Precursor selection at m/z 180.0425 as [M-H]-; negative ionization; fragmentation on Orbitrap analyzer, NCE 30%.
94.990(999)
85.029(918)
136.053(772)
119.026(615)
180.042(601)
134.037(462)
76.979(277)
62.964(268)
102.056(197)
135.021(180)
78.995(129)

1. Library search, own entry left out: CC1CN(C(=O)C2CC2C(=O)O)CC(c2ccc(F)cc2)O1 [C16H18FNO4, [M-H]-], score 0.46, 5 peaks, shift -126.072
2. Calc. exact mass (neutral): 181.0504
3. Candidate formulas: C5H12NO4P (-3.4 ppm), C6H12ClNO3 (-4.4 ppm)
4. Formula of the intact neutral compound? C5H12NO4P
5. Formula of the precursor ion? C5H11NO4P-
6. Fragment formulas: 136.053 C4H11NO2P-; 134.037 C4H9NO2P-; 119.026 C4H8O2P-; 85.029 C4H5O2-; 76.979 CH2O2P-
7. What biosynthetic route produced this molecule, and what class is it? Amino acids and Peptides; Small peptides; Aminoacids
8. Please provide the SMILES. CP(=O)(O)CCC(N)C(=O)O
9. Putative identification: Phosphinothricin
10. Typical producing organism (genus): Streptomyces
